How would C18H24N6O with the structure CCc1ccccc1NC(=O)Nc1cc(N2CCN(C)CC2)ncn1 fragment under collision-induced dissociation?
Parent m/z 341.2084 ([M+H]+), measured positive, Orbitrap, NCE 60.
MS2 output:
Product m/z  Height %  Ion
58.0650  5  C3H8N+
70.0650  2  C4H8N+
84.0806  5  C5H10N+
94.0650  3  C6H8N+
96.0555  4  C4H6N3+
99.0915  3  C5H11N2+
109.0759  3  C6H9N2+
110.0712  45
122.0348  4  C5H4N3O+
136.0869  4  C7H10N3+
137.0821  100  C6H9N4+
150.1025  5  C8H12N3+
163.0614  31  C7H7N4O+
163.0977  7  C8H11N4+
194.1400  22  C9H16N5+
220.1195  30  C10H14N5O+
